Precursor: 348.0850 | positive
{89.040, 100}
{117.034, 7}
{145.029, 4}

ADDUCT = [M+H]+
NEUTRAL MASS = 347.0769
FORMULA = C18H12F3NO3
SMILES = O=C(c1cc2ccccc2c(=O)o1)N(CC(F)F)c1ccc(F)cc1
INSTRUMENT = Bruker timsTOF Pro 2
COLLISION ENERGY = 60 eV
CCS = 172.4
